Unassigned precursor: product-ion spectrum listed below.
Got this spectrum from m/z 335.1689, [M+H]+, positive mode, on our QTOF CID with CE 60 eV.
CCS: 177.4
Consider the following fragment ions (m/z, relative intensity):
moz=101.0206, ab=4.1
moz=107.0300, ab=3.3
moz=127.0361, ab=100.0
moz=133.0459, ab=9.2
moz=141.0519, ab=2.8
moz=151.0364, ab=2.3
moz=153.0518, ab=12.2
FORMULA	C17H20F2N4O
NAME	N-{[1-(2,6-difluorophenyl)cyclopentyl]methyl}-3-(1H-1,2,3-triazol-1-yl)propanamide
SMILES	O=C(CCn1ccnn1)NCC1(c2c(F)cccc2F)CCCC1
